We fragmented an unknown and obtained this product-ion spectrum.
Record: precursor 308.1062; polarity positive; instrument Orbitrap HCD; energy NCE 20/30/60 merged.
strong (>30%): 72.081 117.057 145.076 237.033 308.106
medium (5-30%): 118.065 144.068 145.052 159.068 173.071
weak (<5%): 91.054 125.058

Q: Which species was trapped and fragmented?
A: [M+H]+
Q: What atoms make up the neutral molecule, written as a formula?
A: C14H17N3O3S
Q: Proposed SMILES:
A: O=S(=O)(NCc1ccc(-c2ccco2)nc1)N1CCCC1
